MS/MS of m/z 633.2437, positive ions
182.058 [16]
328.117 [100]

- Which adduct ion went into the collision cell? [2M+Na]+
- Monoisotopic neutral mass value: 305.1277
- Neutral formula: C17H15N5O
- Write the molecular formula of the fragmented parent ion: C34H30N10NaO2+
- Key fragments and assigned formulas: 328.117 C17H15N5NaO+, 182.058 C10H9NNaO+
- Elucidated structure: O=C1CC(Nc2ccc3nccnc3n2)CN1c1ccccc1
- Name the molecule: 1-phenyl-4-({pyrido[2,3-b]pyrazin-6-yl}amino)pyrrolidin-2-one
- Instrument: Bruker timsTOF Pro 2
- Which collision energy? 40 eV
- Collision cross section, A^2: 234.6
